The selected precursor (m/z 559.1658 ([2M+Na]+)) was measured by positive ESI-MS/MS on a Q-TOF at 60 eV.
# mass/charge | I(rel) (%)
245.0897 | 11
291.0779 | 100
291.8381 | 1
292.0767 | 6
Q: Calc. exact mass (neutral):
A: 268.0882
Q: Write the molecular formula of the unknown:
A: C12H16N2O3S
Q: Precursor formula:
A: C24H32N4NaO6S2+
Q: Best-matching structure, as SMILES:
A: Cc1ccc(C(=O)N2CSCC2C(=O)N(C)C)o1
